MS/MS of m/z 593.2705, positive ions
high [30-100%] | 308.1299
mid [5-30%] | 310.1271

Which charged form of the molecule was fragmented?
[2M+Na]+
Calculate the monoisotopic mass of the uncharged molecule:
285.1399
Formula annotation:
C14H23NO3S
Can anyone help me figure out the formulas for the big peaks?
308.1299 C14H23NNaO3S+
Which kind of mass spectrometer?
Bruker timsTOF Pro 2
CE:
stepped 20/40/60 eV
CCS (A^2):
262.7
